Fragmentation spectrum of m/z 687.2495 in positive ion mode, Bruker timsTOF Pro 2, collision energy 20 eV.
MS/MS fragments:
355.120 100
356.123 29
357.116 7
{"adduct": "[2M+Na]+", "formula": "C16H20N4O2S", "fragments": "355.120 C16H20N4NaO2S+"}
